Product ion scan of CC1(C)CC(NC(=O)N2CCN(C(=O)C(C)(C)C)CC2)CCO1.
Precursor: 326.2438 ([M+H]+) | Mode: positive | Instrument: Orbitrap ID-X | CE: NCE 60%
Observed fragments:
41.0384 5
55.0540 5
56.0492 3
57.0696 100
67.0539 6
69.0695 14
85.0756 2
87.0913 20
95.0851 8
113.0706 4
